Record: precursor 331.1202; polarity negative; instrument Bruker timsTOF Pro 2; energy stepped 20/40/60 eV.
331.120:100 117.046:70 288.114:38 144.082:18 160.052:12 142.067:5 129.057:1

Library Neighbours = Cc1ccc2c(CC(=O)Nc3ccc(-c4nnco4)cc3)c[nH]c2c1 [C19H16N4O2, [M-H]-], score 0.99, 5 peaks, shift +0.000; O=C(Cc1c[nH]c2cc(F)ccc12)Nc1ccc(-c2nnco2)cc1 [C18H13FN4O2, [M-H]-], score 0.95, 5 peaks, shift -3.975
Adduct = [M-H]-
Candidate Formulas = C19H16N4O2 (+0.5 ppm), C12H16N10S (-1.6 ppm), C11H23ClF2N4OS (+7.7 ppm); 65 CHNOPSFCl formulas within 10 ppm
Formula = C19H16N4O2
Fragments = 160.052 C8H6N3O-; 144.082 C10H10N-; 117.046 C7H5N2-
Groups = amide; benzene ring; indole
Smiles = Cc1cccc2[nH]cc(CC(=O)Nc3ccc(-c4nnco4)cc3)c12
